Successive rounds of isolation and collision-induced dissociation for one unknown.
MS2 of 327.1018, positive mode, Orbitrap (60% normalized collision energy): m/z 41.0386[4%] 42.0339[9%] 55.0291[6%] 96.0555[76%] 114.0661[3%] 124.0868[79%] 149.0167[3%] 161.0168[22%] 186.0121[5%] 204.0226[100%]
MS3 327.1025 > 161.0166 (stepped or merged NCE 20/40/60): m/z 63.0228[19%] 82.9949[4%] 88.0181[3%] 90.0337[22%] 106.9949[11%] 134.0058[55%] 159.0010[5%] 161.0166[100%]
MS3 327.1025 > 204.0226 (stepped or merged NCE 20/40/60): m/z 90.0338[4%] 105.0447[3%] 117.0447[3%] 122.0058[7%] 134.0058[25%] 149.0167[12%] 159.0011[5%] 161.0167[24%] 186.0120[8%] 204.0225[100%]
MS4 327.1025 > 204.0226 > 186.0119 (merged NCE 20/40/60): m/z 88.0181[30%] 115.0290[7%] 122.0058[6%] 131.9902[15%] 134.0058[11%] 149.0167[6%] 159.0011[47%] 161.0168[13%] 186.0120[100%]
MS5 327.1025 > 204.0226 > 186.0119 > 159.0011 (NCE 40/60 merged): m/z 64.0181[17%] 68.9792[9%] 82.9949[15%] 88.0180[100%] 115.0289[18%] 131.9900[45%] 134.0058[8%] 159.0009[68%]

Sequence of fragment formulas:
C15H15N6OS+ -(C6H9N3)-> C9H6N3OS+ -(H2O)-> C9H4N3S+ -(CHN)-> C8H3N2S+
ADDUCT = [M+H]+
FORMULA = C15H14N6OS
SMILES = CCn1nc(C)c(Cn2cnc3c(sc4ncccc43)c2=O)n1
